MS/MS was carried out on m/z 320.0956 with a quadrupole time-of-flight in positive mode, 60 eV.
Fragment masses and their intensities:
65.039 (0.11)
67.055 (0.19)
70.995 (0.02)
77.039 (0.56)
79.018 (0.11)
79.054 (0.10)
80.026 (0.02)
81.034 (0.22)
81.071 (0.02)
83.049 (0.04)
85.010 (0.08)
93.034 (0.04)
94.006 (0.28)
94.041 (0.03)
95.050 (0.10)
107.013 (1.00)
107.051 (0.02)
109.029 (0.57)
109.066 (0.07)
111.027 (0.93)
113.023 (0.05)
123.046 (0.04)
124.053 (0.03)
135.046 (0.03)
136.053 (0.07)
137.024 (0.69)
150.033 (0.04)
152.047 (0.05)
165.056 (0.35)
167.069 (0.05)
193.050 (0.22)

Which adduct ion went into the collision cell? [M+H]+. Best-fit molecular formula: C16H17NO4S. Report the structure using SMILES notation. COc1cc(C(=O)NCCc2ccsc2)cc2c1OCCO2.
